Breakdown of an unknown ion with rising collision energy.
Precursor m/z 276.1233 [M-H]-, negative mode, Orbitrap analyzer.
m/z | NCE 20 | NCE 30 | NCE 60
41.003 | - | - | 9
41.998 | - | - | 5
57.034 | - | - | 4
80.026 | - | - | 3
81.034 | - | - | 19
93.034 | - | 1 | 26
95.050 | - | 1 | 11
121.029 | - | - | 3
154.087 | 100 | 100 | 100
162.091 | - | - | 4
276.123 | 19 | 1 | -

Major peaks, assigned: 154.087 C8H12NO2-, 95.050 C6H7O-, 93.034 C6H5O-, 81.034 C5H5O-. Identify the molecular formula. C15H19NO4. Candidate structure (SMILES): Cc1ccc(CC(=O)N2CCC3(CC2)CC3C(=O)O)o1.
